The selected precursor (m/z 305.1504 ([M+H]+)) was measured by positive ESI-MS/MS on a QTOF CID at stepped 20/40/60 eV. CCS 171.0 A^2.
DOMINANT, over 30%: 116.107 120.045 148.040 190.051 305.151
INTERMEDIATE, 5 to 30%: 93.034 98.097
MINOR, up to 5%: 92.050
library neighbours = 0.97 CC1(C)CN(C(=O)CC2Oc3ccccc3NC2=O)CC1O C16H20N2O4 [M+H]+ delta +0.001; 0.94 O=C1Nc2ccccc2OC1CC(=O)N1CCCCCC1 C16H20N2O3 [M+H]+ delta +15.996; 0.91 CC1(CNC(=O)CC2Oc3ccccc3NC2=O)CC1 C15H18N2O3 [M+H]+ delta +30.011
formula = C16H20N2O4
fragments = 190.051 C10H8NO3+; 148.040 C8H6NO2+; 120.045 C7H6NO+
groups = amide; lactam; alcohol; benzene ring; piperidine
smiles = CC1CN(C(=O)CC2Oc3ccccc3NC2=O)CCC1O
